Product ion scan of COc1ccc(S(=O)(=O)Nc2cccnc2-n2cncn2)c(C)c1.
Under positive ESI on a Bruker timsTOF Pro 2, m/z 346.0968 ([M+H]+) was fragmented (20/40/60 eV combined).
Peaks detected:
Product m/z	RA	ion
77.039	12	C6H5+
78.046	7	C6H6+
80.037	4
91.054	24	C7H7+
92.037	4	C5H4N2+
106.041	5
107.048	12	C7H7O+
121.065	73	C8H9O+
134.059	92
137.060	25
160.062	7	C7H6N5+
161.070	22
185.027	100	C8H9O3S+
187.022	5
346.097	25	C15H16N5O3S+
